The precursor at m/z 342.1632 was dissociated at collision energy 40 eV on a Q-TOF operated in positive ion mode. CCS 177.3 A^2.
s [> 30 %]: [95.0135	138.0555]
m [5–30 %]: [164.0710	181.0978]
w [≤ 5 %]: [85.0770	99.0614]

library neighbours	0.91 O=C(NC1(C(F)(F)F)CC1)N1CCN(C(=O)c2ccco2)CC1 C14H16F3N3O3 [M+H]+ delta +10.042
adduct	[M+H]+
formula	C16H21F2N3O3
fragments	164.0710 C9H10NO2+; 99.0614 C6H8F+
smiles	O=C(NC1CCC(F)(F)CC1)N1CCN(C(=O)c2ccco2)CC1
name	N-(4,4-difluorocyclohexyl)-4-(furan-2-carbonyl)piperazine-1-carboxamide
